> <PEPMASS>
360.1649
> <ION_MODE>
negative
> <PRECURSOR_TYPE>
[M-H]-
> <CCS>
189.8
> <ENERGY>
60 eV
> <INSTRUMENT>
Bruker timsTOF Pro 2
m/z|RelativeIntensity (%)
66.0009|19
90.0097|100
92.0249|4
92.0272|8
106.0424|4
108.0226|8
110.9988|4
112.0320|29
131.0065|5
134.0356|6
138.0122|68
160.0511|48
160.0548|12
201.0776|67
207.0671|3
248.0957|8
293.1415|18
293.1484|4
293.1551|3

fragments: 293.1415 C17H17N4O-, 248.0957 C11H11FN5O-, 201.0776 C10H9N4O-, 160.0511 C8H6N3O-, 138.0122 C5HFN3O-, 134.0356 C6H4N3O-, 112.0320 C4H3FN3-, 90.0097 C4N3-
formula: C18H21F2N5O
groups: tertiary amine, urea, benzene ring, pyrrolidine, pyrazole
smiles: O=C(Nc1cnn(C(F)F)c1)N1CC2CN(Cc3ccccc3)CC2C1
